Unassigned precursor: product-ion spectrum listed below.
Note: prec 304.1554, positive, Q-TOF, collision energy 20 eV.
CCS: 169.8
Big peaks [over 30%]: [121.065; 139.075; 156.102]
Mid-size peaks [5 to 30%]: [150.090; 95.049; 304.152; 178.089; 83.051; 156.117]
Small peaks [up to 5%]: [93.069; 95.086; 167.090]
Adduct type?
[M+H-H2O]+
What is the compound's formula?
C17H23NO5
Known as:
3-[2-(2-methoxyphenyl)acetamido]-2-(oxan-4-yl)propanoic acid
Annotation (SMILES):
COc1ccccc1CC(=O)NCC(C(=O)O)C1CCOCC1
